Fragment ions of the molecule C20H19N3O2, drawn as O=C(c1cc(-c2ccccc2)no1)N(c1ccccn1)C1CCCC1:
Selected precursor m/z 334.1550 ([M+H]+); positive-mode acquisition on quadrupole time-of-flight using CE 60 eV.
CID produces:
≤ 5 %	104.0499 [C7H6N+]	146.0603 [C9H8NO+]
5–30 %	89.0390	91.0547	95.0611 [C5H7N2+]
> 30 %	77.0396 [C6H5+]	78.0348 [C5H4N+]	116.0502 [C8H6N+]	121.0404 [C6H5N2O+]	144.0450 [C9H6NO+]
